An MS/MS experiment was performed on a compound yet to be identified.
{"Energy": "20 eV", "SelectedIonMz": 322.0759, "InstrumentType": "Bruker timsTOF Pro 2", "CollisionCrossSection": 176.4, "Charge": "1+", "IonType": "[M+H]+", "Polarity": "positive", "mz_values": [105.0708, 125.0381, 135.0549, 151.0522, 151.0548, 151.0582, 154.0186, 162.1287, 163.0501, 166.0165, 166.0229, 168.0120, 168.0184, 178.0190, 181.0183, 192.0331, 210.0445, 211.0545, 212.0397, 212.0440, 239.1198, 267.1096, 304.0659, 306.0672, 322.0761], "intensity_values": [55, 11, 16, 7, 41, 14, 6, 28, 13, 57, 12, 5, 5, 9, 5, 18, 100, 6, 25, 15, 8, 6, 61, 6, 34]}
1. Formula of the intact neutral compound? C15H13ClFN3O2
2. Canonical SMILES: N#Cc1cnc(NCC(O)COc2ccc(F)cc2)c(Cl)c1
3. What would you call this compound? 5-chloro-6-{[3-(4-fluorophenoxy)-2-hydroxypropyl]amino}pyridine-3-carbonitrile
